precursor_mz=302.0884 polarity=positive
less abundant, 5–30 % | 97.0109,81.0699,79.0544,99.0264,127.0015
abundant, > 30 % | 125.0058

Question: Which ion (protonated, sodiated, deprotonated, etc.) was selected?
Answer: [M+H]+
Question: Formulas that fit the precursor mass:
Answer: C13H19NO3S2 (+1.6 ppm), C10H12FN5O5 (-3.7 ppm), C12H15NO8 (+4.5 ppm), C11H16N3O5P (-5.4 ppm), C12H16ClN3O4 (-6.0 ppm); 41 CHNOPSFCl formulas within 10 ppm
Question: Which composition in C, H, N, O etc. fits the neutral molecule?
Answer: C13H19NO3S2
Question: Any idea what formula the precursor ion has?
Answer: C13H20NO3S2+
Question: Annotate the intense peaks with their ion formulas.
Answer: 125.0058 C6H5OS+, 99.0264 C5H7S+, 97.0109 C5H5S+, 81.0699 C6H9+, 79.0544 C6H7+
Question: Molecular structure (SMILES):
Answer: Cc1ccc(C(=O)NC2CCCC(S(C)(=O)=O)C2)s1
Question: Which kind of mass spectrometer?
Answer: Bruker timsTOF Pro 2
Question: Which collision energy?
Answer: 60 eV
Question: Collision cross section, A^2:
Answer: 165.1
